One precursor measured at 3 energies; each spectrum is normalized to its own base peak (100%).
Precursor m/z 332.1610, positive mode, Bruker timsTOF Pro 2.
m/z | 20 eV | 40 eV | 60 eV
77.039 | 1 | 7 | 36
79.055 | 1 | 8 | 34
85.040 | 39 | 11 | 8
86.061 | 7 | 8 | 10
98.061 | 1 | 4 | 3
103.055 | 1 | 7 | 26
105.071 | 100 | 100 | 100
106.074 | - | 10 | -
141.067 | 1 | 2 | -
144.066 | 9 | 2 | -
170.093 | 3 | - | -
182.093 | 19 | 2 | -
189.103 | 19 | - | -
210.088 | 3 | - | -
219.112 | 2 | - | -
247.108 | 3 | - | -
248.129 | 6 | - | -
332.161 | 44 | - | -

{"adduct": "[M+H]+", "fragments": "182.093 C8H12N3O2+, 105.071 C8H9+, 103.055 C8H7+, 85.040 C3H5N2O+, 79.055 C6H7+, 77.039 C6H5+", "formula": "C17H21N3O4", "smiles": "C1COCC(c2nnc(C)o2)N1C(=O)COCCc1ccccc1"}
